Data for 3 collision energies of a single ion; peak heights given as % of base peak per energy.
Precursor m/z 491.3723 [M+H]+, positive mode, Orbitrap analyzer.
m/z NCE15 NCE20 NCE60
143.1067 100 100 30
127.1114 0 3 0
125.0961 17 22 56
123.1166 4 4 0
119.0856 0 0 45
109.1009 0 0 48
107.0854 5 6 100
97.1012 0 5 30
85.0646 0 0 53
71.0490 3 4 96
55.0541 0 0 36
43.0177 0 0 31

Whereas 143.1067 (C8H15O2+) is the most intense fragment under gentle conditions, 107.0854 (C8H11+) prevails under harsh ones.
Q: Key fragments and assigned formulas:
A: 143.1067 C8H15O2+, 125.0961 C8H13O+, 119.0856 C9H11+, 109.1009 C8H13+, 107.0854 C8H11+, 97.1012 C7H13+, 85.0646 C5H9O+, 71.0490 C4H7O+
Q: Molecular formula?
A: C30H50O5
Q: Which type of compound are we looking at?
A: Prenol lipids / Terpene glycosides
Q: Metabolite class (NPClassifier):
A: Terpenoids / Triterpenoids
Q: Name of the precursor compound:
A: Cycloastragenol
Q: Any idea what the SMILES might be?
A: CC(C)(O)C1CCC(C)(C2C(O)CC3(C)C4CC(O)C5C(C)(C)C(O)CCC56CC46CCC23C)O1
